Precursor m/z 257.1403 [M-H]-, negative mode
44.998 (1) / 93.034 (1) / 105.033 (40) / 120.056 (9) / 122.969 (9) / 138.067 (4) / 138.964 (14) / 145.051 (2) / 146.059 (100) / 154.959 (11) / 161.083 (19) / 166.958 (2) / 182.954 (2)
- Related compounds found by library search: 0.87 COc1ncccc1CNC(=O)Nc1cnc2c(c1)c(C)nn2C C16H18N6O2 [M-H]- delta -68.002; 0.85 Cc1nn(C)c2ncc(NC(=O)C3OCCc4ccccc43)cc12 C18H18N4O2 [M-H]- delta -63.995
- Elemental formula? C14H18N4O
- Can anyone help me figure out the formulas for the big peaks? 161.083 C8H9N4-, 146.059 C7H6N4-
- Annotated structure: Cc1nn(C)c2ncc(NC(=O)C3CC3(C)C)cc12
- Instrument: Orbitrap ID-X
- CE: NCE 60
